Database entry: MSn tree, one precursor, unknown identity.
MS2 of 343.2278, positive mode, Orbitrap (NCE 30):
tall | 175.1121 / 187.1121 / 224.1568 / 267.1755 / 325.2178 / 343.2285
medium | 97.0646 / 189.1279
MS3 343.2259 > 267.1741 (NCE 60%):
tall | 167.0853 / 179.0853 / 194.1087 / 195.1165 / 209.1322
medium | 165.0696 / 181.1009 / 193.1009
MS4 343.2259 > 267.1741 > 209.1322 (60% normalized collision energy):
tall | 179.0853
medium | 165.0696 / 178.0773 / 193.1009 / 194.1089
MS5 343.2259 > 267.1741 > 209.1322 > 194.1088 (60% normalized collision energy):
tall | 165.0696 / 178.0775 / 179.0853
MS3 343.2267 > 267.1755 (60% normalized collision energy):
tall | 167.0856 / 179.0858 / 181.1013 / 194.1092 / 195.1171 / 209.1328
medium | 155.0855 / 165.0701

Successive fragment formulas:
C22H31O3+ -(C3H8O2)-> C19H23O+ -(C3H6O)-> C16H17+ -(CH3)-> C15H14+
adduct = [M+H]+
formula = C22H30O3
class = Steroids and steroid derivatives / Pregnane steroids
smiles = CC(=O)C1(O)CCC2C3C=C(C)C4=CC(=O)CCC4(C)C3CCC21C
name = megestrol
